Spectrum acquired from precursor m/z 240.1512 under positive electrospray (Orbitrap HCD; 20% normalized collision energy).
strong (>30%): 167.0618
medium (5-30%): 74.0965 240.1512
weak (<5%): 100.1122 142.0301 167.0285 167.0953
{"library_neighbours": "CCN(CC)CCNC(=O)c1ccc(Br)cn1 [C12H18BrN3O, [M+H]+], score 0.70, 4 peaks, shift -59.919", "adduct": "[M+H]+", "neutral_mass": "239.1434", "formula": "C12H18FN3O", "precursor_ion": "C12H19FN3O+", "fragments": "167.0618 C8H8FN2O+, 74.0965 C4H12N+", "smiles": "C(=O)(NCCN(CC)CC)c1ccc(F)cn1", "name": "Melanin probe-1"}
